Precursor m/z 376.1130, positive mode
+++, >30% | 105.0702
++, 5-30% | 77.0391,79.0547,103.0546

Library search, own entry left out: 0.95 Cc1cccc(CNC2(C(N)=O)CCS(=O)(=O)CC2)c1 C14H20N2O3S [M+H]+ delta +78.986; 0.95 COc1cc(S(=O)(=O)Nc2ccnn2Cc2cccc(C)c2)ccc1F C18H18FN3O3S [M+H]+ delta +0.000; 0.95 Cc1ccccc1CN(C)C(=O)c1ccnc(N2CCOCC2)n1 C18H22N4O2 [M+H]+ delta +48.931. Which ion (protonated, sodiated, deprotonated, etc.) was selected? [M+H]+. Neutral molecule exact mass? 375.1053. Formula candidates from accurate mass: C13H21F3NO6P (-0.4 ppm), C18H18FN3O3S (+1.2 ppm), C20H16F3NO3 (-6.7 ppm); 118 CHNOPSFCl formulas within 10 ppm. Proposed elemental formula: C18H18FN3O3S. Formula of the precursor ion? C18H19FN3O3S+. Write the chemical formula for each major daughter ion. 105.0702 C8H9+; 103.0546 C8H7+; 79.0547 C6H7+; 77.0391 C6H5+. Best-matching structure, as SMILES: COc1cc(S(=O)(=O)Nc2ccnn2Cc2ccc(C)cc2)ccc1F. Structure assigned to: 4-fluoro-3-methoxy-N-{1-[(4-methylphenyl)methyl]-1H-pyrazol-5-yl}benzene-1-sulfonamide. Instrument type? Bruker timsTOF Pro 2. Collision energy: 60 eV. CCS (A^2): 186.9.
